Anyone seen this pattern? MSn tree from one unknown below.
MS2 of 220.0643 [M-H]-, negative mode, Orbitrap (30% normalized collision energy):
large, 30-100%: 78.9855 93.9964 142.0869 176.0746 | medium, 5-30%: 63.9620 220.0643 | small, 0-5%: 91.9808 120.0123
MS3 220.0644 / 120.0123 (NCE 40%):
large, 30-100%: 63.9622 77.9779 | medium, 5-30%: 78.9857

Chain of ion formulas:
C8H14NO4S-, minus C5H8O2 gives C3H6NO2S-
- Neutral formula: C8H15NO4S
- Which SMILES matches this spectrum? C1CN(S(C)(=O)=O)CCC1CC(=O)O
